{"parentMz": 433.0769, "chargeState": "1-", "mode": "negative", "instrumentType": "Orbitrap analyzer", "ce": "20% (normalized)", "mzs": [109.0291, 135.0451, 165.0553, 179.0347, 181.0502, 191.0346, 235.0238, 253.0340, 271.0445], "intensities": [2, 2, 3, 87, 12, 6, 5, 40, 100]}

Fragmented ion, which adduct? [M-H]-. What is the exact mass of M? 434.0849. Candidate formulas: C16H16FN8O2PS (+0.7 ppm), C20H18O11 (-1.7 ppm), C16H26Cl2F2N2OS2 (+2.3 ppm), C21H20Cl2F4O (+3.3 ppm); 166 CHNOPSFCl formulas within 5 ppm. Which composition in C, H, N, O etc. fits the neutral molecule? C20H18O11. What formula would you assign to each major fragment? 271.0445 C11H11O8-, 253.0340 C11H9O7-, 191.0346 C10H7O4-, 181.0502 C9H9O4-, 179.0347 C9H7O4-. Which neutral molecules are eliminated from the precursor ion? C9H6O3 (a caffeoyl unit) to 271.0445. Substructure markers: 179.0347 = caffeate. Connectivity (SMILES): O=C(C=Cc1ccc(O)c(O)c1)OC(C(=O)O)C(O)(Cc1ccc(O)c(O)c1)C(=O)O. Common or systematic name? Fukinolic acid. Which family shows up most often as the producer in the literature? Ranunculaceae.
